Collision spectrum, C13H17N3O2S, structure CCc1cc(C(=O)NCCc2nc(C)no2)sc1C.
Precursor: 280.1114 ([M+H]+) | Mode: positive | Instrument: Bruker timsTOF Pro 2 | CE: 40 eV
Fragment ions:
81.0697 2
91.0544 8
110.0185 2
153.0375 100
155.0339 6
